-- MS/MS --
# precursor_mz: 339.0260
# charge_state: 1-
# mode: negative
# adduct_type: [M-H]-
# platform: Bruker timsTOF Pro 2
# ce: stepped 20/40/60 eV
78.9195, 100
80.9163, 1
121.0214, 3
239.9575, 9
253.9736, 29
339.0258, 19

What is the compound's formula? C13H14BrFN4O
Neutral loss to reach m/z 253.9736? C4H7NO
What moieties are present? amide; pyridine; pyrazole; aryl fluoride; aryl bromide
What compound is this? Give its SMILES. c1nc(-c2nn(CC(=O)NCCC)cc2Br)ccc1F
